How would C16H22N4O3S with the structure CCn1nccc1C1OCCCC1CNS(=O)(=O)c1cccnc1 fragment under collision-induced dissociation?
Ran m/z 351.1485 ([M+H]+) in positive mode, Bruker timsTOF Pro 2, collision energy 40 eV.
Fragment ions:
[[181.134, 999] C10H17N2O+, [141.996, 377] C5H4NO2S+, [78.035, 312] C5H4N+, [171.023, 206], [135.093, 169] C8H11N2+, [109.077, 112] C6H9N2+, [97.066, 92] C6H9O+, [193.135, 81] C11H17N2O+]
Ion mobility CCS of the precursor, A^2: 178.2
